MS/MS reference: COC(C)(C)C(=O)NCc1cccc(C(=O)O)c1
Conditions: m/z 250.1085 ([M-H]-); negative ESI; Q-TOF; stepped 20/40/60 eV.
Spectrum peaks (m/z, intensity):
30-100% | 116.0715	206.1190	250.1095
5-30% | 84.0462
0-5% | 174.0922
Collision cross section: 167.1
